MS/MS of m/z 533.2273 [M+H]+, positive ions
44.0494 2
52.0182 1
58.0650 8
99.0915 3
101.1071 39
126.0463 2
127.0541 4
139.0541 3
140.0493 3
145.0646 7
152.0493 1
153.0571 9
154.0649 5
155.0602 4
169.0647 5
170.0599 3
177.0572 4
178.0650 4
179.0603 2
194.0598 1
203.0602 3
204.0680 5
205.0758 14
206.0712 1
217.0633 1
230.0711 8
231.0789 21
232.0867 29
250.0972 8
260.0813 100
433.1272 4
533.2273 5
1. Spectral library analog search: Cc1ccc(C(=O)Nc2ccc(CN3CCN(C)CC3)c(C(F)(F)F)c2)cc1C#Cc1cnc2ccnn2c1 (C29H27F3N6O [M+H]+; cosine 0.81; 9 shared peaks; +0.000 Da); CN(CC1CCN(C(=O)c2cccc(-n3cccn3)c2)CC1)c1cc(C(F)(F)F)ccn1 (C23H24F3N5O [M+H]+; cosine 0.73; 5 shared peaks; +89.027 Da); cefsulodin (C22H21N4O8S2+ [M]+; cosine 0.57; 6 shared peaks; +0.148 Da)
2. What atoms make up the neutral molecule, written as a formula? C29H27F3N6O
3. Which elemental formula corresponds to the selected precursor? C29H28F3N6O+
4. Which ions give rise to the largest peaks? 260.0813 C16H10N3O+, 232.0867 C15H10N3+, 230.0711 C15H8N3+, 101.1071 C5H13N2+, 58.0650 C3H8N+
5. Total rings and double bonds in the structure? 18
6. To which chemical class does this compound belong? Benzenoids > Benzene and substituted derivatives > Anilides
7. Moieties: amide, tertiary amine, benzene ring, piperazine, imidazole, trifluoromethyl, alkyne
8. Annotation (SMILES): Cc1ccc(C(=O)Nc2ccc(CN3CCN(C)CC3)c(C(F)(F)F)c2)cc1C#Cc1cnc2cccnn12
9. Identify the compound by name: Ponatinib
10. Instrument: Orbitrap ID-X, MSn scans merged into one pseudo-MS2
11. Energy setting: stepped or merged NCE 20/30/40/60
